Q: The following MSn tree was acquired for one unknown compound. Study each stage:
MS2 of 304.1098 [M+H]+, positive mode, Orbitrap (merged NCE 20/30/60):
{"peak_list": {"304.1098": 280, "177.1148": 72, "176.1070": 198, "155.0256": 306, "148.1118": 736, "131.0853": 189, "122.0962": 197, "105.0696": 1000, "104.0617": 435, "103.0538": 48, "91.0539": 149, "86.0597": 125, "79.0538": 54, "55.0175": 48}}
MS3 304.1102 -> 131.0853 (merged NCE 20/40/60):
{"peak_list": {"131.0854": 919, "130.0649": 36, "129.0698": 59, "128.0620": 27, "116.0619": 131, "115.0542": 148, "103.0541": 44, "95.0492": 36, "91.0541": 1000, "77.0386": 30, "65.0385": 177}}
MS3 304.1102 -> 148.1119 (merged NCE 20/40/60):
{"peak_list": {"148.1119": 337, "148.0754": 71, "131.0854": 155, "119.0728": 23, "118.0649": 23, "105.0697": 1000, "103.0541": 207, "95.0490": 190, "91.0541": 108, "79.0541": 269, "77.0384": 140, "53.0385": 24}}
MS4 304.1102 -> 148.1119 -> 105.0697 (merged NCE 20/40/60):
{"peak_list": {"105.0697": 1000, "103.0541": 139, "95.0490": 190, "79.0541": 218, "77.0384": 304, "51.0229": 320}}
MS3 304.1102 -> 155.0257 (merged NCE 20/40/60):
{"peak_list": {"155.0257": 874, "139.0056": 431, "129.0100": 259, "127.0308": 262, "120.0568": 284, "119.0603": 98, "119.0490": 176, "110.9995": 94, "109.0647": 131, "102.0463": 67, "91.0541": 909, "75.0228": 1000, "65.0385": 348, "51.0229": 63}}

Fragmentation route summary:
C17H19ClNO2+ -(C7H5ClO2)-> C10H14N+ -(C2H5N)-> C8H9+
C17H19ClNO2+ -(C9H11NO)-> C8H8ClO+
Formula	C17H18ClNO2
Smiles	CC(Oc1ccccc1Cl)C(=O)NCCc1ccccc1
Name	2-(2-chlorophenoxy)-N-(2-phenylethyl)propanamide
